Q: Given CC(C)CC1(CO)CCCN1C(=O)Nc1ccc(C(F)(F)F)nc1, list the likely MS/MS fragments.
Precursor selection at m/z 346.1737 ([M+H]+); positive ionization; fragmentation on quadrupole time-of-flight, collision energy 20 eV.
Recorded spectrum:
[346.175 44 | 189.028 74 | 158.155 100 | 141.128 2 | 140.144 3 | 91.055 69]
Collision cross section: 178.6
